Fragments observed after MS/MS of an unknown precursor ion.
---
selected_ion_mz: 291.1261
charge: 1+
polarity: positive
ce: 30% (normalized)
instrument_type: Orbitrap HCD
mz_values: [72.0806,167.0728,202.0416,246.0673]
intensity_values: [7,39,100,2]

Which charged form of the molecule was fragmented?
[M+H]+
Molecular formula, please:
C16H19ClN2O
Structure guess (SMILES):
CN(C)CCOC(c1ccc(Cl)cc1)c1ccccn1
Q: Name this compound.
carbinoxamine
